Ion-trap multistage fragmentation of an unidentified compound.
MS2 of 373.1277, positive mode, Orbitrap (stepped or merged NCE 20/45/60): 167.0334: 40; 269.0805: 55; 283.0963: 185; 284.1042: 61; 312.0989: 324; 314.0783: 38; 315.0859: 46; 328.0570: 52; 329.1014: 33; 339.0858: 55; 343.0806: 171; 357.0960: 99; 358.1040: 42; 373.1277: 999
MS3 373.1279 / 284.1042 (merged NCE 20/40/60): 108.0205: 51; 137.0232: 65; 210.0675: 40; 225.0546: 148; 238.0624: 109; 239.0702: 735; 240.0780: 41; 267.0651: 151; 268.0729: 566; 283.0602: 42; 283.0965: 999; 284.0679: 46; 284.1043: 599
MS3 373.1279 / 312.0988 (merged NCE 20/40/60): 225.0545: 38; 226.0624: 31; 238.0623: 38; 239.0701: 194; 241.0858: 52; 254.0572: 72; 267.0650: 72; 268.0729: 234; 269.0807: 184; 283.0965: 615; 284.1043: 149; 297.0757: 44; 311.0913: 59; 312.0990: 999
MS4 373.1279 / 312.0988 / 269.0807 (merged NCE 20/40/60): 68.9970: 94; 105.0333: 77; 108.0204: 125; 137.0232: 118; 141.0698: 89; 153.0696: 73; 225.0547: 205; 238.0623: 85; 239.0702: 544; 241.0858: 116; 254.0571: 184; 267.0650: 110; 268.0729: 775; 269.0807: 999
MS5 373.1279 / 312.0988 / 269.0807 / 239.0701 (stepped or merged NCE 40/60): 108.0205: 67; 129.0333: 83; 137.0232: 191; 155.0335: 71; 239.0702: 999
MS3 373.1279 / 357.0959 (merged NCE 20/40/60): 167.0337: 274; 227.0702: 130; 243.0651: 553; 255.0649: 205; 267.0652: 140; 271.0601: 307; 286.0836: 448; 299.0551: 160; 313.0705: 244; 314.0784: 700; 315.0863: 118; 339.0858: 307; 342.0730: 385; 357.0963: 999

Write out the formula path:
C20H21O7+, minus C3H5O3 gives C17H16O4+
C20H21O7+, minus C2H5O2 gives C18H16O5+, minus C2H3O gives C16H13O4+, minus CH2O gives C15H11O3+
C20H21O7+, minus CH4 gives C19H17O7+
1. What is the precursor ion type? [M+H]+
2. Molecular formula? C20H20O7
3. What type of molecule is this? Flavonoids
4. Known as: 5,7,3',4',5'-Pentamethoxyflavone
5. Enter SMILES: COc1cc(OC)c2c(=O)cc(-c3cc(OC)c(OC)c(OC)c3)oc2c1
